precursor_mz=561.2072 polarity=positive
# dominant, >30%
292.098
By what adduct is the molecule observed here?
[2M+Na]+
What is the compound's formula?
C11H13F2N5O
Give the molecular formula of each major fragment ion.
292.098 C11H13F2N5NaO+
MS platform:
Bruker timsTOF Pro 2
Which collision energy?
stepped 20/40/60 eV
CCS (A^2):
234.6
